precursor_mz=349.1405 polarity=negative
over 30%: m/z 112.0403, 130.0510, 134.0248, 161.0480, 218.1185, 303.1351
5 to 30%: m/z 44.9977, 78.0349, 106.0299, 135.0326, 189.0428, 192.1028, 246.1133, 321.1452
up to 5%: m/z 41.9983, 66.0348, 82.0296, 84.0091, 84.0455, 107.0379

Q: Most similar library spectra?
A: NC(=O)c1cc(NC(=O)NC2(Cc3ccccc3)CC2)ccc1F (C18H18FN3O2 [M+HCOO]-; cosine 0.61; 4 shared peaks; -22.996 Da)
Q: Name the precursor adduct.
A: [M+HCOO]-
Q: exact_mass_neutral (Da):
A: 304.1423
Q: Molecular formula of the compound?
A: C16H20N2O4
Q: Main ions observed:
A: 303.1351 C16H19N2O4-; 218.1185 C13H16NO2-; 192.1028 C11H14NO2-; 161.0480 C9H7NO2-; 135.0326 C7H5NO2-; 134.0248 C7H4NO2-; 112.0403 C5H6NO2-; 44.9977 CHO2-
Q: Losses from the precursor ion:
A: CH2O2 (formic acid from the adduct) to 303.1351
Q: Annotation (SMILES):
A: c1(OCCCC)ccc(NC(=O)N2CC3CC2C(=O)O3)cc1
Q: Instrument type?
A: Orbitrap ID-X, MSn scans merged into one pseudo-MS2
Q: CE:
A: NCE 15/20/40/60 merged
